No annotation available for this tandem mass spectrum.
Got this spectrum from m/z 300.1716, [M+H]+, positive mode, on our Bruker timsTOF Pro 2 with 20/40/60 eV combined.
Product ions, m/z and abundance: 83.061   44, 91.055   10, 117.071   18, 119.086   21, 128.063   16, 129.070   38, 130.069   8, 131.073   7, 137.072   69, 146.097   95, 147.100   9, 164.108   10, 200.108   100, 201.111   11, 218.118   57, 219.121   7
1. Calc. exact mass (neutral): 299.1634
2. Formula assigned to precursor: C17H22N3O2+
3. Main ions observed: 200.108 C13H14NO+, 146.097 C10H12N+, 137.072 C7H9N2O+
4. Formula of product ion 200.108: C13H14NO+
5. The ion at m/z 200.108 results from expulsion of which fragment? C4H8N2O
6. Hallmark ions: 91.055 = benzyl/tropylium
7. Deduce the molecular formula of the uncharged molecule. C17H21N3O2
8. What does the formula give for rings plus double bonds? 9
9. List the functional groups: amide, alcohol, benzene ring, pyrazole
10. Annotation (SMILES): Cc1cnn(CCC(=O)N2CCc3ccccc3C2CO)c1
